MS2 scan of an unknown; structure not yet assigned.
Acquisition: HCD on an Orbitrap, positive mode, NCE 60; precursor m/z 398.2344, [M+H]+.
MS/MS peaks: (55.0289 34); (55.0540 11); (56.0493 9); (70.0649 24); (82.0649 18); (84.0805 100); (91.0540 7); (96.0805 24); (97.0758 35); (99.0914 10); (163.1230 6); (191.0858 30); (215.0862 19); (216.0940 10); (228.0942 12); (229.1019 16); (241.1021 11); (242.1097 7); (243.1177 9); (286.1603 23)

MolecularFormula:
C25H27N5
What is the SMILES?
C1=Cc2ccccc2C(=C2CCN(CCCCc3nn[nH]n3)CC2)c2ccccc21
What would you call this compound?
AT-56
